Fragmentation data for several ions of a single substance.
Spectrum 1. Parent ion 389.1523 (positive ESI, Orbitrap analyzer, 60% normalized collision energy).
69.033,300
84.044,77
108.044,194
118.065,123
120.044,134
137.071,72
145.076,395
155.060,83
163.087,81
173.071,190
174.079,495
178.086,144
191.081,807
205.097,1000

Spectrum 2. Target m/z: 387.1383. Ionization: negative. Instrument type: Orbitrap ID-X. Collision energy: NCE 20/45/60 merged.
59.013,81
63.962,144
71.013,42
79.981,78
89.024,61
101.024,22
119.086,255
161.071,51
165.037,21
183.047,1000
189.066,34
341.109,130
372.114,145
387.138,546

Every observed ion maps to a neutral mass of 388.1450 from 389.1523 as [M+H]+, 388.1456 from 387.1383 as [M-H]-.
{"formula": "C20H24N2O4S", "fragments": "from the [M+H]+ precursor, 205.097 C11H13N2O2+, 191.081 C10H11N2O2+, 174.079 C10H10N2O+, 145.076 C9H9N2+, 69.033 C4H5O+", "smiles": "COc1ccc(NS(=O)(=O)c2c(C)cc(C)cc2C)cc1N1CCCC1=O"}
